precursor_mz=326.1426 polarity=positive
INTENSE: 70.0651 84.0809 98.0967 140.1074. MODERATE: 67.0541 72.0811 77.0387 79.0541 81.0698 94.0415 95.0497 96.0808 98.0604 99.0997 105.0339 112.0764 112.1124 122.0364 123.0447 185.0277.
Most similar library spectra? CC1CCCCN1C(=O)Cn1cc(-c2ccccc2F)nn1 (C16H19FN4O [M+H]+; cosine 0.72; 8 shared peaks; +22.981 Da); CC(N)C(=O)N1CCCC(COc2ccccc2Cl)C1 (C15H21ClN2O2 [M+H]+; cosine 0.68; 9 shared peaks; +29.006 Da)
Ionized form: [M+H]+
What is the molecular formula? C16H23NO4S
SMILES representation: C1CCCCN(C(=O)COc2cccc(S(C)(=O)=O)c2)CC1
Instrument: Bruker timsTOF Pro 2
Collision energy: 60 eV
CCS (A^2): 175.8
